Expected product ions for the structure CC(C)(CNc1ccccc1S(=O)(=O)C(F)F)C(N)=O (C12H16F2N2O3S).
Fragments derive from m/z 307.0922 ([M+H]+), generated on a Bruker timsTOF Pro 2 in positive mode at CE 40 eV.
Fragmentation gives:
80.050(0.07) C5H6N+,
92.050(0.34) C6H6N+,
97.010(0.03) C5H5S+,
104.050(0.13) C7H6N+,
105.058(0.24) C7H7N+,
109.011(0.15),
119.037(0.10),
124.022(0.37) C6H6NS+,
126.018(0.02),
134.006(0.10),
140.017(0.16) C6H6NOS+,
152.017(1.00) C7H6NOS+,
154.012(0.06) C7H5FNS+,
170.026(0.02) C7H8NO2S+,
220.025(0.91) C8H8F2NO2S+,
222.021(0.06) C10H8NO3S+
CCS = 160.5
